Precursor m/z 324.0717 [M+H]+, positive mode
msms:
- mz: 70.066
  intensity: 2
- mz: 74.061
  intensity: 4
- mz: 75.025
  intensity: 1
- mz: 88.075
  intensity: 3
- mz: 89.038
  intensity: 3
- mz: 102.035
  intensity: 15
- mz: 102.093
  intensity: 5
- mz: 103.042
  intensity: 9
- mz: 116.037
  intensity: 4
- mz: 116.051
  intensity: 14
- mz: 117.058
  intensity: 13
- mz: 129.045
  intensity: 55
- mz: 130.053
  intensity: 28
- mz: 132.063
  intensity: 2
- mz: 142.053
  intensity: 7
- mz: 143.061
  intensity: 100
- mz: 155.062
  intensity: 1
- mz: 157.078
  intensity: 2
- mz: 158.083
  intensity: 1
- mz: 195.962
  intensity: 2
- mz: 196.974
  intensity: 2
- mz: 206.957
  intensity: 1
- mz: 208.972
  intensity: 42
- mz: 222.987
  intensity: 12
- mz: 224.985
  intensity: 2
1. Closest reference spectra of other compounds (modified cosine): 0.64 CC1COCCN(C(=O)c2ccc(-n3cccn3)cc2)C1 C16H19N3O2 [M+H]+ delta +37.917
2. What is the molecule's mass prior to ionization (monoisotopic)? 323.0633
3. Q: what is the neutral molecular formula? C14H18BrN3O
4. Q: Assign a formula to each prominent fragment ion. 222.987 C9H8BrN2+, 208.972 C8H6BrN2+, 143.061 C9H7N2+, 142.053 C9H6N2+, 130.053 C8H6N2+, 129.045 C8H5N2+, 103.042 C7H5N+, 102.035 C7H4N+
5. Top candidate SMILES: N#Cc1ccc(N2CCCN(CCO)CC2)c(Br)c1
6. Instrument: Bruker timsTOF Pro 2
7. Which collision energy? 60 eV
8. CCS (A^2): 166.3
